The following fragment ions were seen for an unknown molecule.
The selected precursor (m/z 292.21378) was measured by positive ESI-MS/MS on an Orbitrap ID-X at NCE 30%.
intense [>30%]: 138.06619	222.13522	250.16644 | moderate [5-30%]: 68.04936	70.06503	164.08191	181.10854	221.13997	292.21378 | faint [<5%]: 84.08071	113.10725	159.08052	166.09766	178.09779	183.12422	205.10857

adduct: [M+H]+
formula: C15H25N5O
smiles: n1cnc(N2CCN(C3CCNC3)CC2)cc1OC(C)C
